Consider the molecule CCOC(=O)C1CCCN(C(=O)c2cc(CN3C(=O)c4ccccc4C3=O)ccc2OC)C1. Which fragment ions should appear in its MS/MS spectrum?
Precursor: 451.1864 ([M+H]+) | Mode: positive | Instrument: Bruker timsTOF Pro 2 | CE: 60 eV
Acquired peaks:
peaks:
  294.0768: 100  # C17H12NO4+
  130.0293: 81  # C8H4NO+
  223.0634: 42  # C14H9NO2+
  236.0711: 42  # C15H10NO2+
  195.0685: 26
  160.0400: 22  # C9H6NO2+
  133.0287: 15  # C8H5O2+
  251.0581: 15
  91.0544: 13  # C7H7+
  119.0497: 10  # C8H7O+
  89.0386: 9  # C7H5+
Collision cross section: 204.4
